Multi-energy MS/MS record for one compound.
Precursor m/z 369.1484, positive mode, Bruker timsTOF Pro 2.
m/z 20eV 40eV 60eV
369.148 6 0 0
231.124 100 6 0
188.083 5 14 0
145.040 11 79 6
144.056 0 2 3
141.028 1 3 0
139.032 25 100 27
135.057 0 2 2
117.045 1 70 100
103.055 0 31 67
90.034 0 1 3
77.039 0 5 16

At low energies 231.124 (C12H15N4O+) dominates the spectrum; 117.045 (C7H5N2+) does so at high energies.
adduct: [M+H]+
formula: C20H21ClN4O
smiles: CC(c1ccc(Cl)cc1)N1CCN(C(=O)c2ccc3cc[nH]c3n2)CC1
